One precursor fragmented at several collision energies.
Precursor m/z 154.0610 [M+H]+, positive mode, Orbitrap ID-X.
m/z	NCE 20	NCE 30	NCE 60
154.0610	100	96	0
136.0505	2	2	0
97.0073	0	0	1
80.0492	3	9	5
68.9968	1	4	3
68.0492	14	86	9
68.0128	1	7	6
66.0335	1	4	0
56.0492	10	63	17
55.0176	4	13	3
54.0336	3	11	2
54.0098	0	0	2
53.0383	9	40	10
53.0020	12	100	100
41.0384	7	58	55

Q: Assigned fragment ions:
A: 41.0384 C3H5+
Q: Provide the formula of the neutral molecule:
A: C6H7N3O2
Q: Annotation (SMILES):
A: C1CC1n1cc(C(=O)O)nn1
